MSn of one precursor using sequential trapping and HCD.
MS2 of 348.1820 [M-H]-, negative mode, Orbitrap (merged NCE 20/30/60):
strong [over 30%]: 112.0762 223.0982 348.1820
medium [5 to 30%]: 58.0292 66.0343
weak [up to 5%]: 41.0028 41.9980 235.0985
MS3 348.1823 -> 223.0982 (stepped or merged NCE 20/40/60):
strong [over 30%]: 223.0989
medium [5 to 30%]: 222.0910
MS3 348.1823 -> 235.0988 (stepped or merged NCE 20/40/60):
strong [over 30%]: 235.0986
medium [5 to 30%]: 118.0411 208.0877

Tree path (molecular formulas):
C20H22N5O- -(C7H11NO)-> C13H11N4-
C20H22N5O- -(C6H11NO)-> C14H11N4-
FORMULA	C20H23N5O
SMILES	Cc1ccc(-c2nc3cnccn3c2NCCC(=O)NCC2CC2)cc1
NAME	N-(CYCLOPROPYLMETHYL)-3-{[2-(4-METHYLPHENYL)IMIDAZO[1,2-A]PYRAZIN-3-YL]AMINO}PROPANAMIDE
